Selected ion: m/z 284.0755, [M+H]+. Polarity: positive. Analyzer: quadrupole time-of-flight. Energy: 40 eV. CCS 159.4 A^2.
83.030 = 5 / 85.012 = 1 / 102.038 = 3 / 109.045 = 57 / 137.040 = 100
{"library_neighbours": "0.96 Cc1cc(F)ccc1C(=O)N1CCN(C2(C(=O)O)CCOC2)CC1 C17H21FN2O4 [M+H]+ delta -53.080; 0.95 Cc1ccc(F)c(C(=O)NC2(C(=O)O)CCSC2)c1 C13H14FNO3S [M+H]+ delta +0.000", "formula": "C13H14FNO3S", "precursor_ion": "C13H15FNO3S+", "fragments": "137.040 C8H6FO+; 109.045 C7H6F+; 102.038 C4H8NS+", "smiles": "S1CCC(NC(=O)c2ccc(C)c(F)c2)(C(=O)O)C1"}
